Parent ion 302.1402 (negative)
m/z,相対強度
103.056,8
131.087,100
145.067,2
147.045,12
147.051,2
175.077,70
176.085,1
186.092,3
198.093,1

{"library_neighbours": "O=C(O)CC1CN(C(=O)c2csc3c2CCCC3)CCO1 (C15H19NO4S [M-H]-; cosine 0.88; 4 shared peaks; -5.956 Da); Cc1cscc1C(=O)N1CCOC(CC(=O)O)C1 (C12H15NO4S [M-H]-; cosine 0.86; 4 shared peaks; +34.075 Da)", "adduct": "[M-H]-", "formula": "C17H21NO4", "groups": "carboxylic acid, amide, benzene ring, morpholine", "smiles": "O=C(O)CC1CN(C(=O)c2ccc(C3CCC3)cc2)CCO1", "name": "2-[4-(4-cyclobutylbenzoyl)morpholin-2-yl]acetic acid", "instrument": "Bruker timsTOF Pro 2", "collision_energy": "40 eV", "ccs": "181.0"}
